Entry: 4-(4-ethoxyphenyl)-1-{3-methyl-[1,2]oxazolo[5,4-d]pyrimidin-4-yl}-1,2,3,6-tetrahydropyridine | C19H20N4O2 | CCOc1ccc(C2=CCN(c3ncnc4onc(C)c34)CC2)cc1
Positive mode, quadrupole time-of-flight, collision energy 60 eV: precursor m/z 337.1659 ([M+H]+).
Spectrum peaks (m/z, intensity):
s [>30%] at m/z 82.031; 107.025.
m [5-30%] at m/z 79.030; 81.046; 93.046; 109.040; 144.058; 163.062 [C7H7N4O+].
Collision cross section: 189.3
